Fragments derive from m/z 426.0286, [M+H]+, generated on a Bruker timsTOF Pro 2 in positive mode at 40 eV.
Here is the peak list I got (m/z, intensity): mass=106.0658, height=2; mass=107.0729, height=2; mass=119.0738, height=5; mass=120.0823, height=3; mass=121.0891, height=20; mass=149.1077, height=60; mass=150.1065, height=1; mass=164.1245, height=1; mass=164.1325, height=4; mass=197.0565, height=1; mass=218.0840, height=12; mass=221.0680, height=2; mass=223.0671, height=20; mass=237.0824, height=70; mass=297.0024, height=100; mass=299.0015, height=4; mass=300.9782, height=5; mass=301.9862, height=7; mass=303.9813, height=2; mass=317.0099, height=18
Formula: C17H17BrFN3O2S
Name: 5-bromo-4-cyano-N-{2-[(dimethylamino)methyl]-4-methylphenyl}-2-fluorobenzene-1-sulfonamide
Smiles: Cc1ccc(NS(=O)(=O)c2cc(Br)c(C#N)cc2F)c(CN(C)C)c1
